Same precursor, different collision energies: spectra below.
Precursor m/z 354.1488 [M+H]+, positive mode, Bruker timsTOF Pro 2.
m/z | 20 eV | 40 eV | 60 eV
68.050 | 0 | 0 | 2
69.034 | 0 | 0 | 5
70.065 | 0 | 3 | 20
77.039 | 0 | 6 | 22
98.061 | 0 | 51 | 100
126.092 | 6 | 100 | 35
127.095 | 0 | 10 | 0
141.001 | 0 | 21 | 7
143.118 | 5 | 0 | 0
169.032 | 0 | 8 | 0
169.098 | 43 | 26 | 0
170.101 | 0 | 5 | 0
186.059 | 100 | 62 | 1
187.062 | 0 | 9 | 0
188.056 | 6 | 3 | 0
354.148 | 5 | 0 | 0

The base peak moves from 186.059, C8H12NO2S+, at the lowest energy to 98.061, C5H8NO+, at the highest.
{"fragments": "186.059 C8H12NO2S+, 169.098 C8H13N2O2+, 141.001 C6H5O2S+, 126.092 C7H12NO+, 98.061 C5H8NO+, 77.039 C6H5+, 70.065 C4H8N+", "formula": "C16H23N3O4S", "smiles": "O=C(NCCCN1CCCC1=O)NCCS(=O)(=O)c1ccccc1", "name": "1-[2-(benzenesulfonyl)ethyl]-3-[3-(2-oxopyrrolidin-1-yl)propyl]urea"}
